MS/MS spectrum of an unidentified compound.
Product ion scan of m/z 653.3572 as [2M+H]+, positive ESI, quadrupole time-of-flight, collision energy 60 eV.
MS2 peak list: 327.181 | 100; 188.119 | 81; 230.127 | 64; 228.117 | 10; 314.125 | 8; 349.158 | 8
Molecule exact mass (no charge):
326.1743
What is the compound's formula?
C18H22N4O2
Identify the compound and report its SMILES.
Cc1cc(C)n(-c2cccc(NC(=O)CC3CCCC(=O)N3)c2)n1
